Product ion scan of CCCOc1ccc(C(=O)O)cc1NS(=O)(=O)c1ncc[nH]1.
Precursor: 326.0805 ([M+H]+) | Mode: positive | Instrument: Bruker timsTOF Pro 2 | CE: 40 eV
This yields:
69.0454:7[C3H5N2+] 107.0131:2[C6H3O2+] 107.0369:3[C6H5NO+] 124.0398:6[C6H6NO2+] 134.0241:3[C7H4NO2+] 135.0317:4[C7H5NO2+] 136.0396:10[C7H6NO2+] 152.0343:5[C7H6NO3+] 153.0426:100 195.0895:2 197.9861:2[C7H4NO4S+]
Ion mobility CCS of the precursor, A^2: 173.8
